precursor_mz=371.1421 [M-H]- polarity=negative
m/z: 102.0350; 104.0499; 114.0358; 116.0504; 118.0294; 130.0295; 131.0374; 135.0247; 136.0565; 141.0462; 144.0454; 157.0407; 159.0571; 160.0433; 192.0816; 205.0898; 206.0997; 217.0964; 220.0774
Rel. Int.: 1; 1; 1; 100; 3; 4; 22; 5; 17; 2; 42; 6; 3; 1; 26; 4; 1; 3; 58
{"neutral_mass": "372.1485", "candidate_formulas": "C15H24F4N2O2S (-0.2 ppm), C20H21FN2O4 (+2.3 ppm), C14H30FN2O2PS2 (+6.3 ppm), C17H22F6O2 (-8.1 ppm); 97 CHNOPSFCl formulas within 10 ppm", "formula": "C20H21FN2O4", "smiles": "O=C(O)c1ccc(CNC(=O)C(c2ccccc2F)N2CCOCC2)cc1", "instrument": "Bruker timsTOF Pro 2", "collision_energy": "60 eV", "ccs": "196.2"}
